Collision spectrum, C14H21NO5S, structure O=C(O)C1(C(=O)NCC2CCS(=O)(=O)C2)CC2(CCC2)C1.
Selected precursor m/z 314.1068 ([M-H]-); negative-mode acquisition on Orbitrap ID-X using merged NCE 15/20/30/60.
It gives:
Large [30-100%]: 63.9619 [O2S-] 270.1166 [C13H20NO3S-]. Medium [5-30%]: 64.9698 [HO2S-] 314.1065 [C14H20NO5S-]. Small [0-5%]: 138.0919 [C8H12NO-].
